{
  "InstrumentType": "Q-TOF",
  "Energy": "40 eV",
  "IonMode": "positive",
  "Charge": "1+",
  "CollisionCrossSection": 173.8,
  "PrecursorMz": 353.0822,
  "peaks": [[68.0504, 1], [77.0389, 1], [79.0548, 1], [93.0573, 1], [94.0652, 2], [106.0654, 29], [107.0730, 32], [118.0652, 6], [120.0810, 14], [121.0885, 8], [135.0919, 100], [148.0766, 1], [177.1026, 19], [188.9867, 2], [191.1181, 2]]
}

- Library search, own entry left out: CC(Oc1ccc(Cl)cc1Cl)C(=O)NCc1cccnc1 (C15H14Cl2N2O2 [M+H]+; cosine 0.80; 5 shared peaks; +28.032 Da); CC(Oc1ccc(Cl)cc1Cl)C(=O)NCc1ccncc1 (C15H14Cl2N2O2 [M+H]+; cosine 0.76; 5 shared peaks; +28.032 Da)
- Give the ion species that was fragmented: [M+H]+
- Based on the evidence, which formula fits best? C17H18Cl2N2O2
- Assign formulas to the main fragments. 177.1026 C10H13N2O+; 135.0919 C8H11N2+; 120.0810 C8H10N+; 107.0730 C7H9N+; 106.0654 C7H8N+
- How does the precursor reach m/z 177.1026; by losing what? C7H6Cl2O
- Notes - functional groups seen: amide, benzene ring, pyridine, aryl chloride
- Compound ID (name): 2-(2,3-dichlorophenoxy)-N-methyl-N-[(4-methylpyridin-3-yl)methyl]propanamide
- Structure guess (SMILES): Cc1ccncc1CN(C)C(=O)C(C)Oc1cccc(Cl)c1Cl
